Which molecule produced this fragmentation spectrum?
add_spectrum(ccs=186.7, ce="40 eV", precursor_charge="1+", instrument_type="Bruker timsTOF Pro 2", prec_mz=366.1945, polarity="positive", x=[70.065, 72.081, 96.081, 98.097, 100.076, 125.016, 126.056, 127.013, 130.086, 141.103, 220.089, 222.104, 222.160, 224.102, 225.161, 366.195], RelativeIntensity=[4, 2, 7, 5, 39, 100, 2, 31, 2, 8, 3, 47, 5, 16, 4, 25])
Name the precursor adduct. [M+H]+. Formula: C19H28ClN3O2. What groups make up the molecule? amide; tertiary amine; benzene ring; piperidine; morpholine; aryl chloride. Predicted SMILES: CN1CCOC(C(=O)NCC2CCN(Cc3ccccc3Cl)CC2)C1. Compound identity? N-({1-[(2-chlorophenyl)methyl]piperidin-4-yl}methyl)-4-methylmorpholine-2-carboxamide.
